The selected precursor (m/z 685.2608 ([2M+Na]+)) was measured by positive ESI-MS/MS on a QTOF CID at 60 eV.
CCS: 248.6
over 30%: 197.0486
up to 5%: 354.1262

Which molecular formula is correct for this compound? C17H21N3O2S.
